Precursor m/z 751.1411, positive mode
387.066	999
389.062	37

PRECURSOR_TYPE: [2M+Na]+
Formula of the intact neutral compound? C16H17ClN4O2S
What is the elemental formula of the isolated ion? C32H34Cl2N8NaO4S2+
MS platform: Bruker timsTOF Pro 2
Which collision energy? 40 eV
Collision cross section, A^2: 261.2
